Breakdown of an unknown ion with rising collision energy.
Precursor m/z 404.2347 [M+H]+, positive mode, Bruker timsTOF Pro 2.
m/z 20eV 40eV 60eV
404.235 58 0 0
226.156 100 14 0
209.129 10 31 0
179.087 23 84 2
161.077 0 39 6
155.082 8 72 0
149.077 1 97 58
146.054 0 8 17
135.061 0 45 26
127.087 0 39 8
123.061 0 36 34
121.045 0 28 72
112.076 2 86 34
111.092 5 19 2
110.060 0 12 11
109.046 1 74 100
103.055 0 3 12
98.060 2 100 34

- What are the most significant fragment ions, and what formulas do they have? 209.129 C11H17N2O2+, 179.087 C11H12FO+, 161.077 C11H10F+, 149.077 C10H10F+, 135.061 C9H8F+, 127.087 C6H11N2O+, 123.061 C8H8F+, 121.045 C8H6F+
- What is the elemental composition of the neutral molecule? C22H30FN3O3
- Assigned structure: O=C(NC1(c2ccc(F)cc2)CCOCC1)C1CCN(C(=O)N2CCCC2)CC1
